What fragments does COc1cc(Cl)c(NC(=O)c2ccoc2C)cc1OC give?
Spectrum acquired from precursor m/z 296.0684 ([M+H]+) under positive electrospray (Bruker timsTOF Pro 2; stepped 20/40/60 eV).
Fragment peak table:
83.050 [3][C5H7O+] 109.029 [100][C6H5O2+] 125.060 [4] 152.071 [16][C8H10NO2+] 159.021 [3][C7H8ClO2+] 186.032 [8][C8H9ClNO2+] 261.100 [4][C14H15NO4+] 296.069 [62][C14H15ClNO4+]
